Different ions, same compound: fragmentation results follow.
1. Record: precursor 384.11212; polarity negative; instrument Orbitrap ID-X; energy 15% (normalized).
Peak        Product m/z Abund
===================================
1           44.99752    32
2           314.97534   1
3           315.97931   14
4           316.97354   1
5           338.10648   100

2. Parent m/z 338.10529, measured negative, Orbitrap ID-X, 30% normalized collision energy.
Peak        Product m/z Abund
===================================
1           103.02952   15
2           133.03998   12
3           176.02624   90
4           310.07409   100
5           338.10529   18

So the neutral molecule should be 339.1139 from 384.11212 as [M+HCOO]-, 339.1126 from 338.10529 as [M-H]-.
Q: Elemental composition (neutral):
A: C19H18ClN3O
Q: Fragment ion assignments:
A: from the [M+HCOO]- precursor, 338.10648 C19H17ClN3O-
Q: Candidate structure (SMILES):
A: CCn1cc(-c2ccc(Cl)cc2)cc1C(=O)NCc1cccnc1
Q: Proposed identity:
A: 4-(4-CHLOROPHENYL)-1-ETHYL-N-[(PYRIDIN-3-YL)METHYL]-1H-PYRROLE-2-CARBOXAMIDE
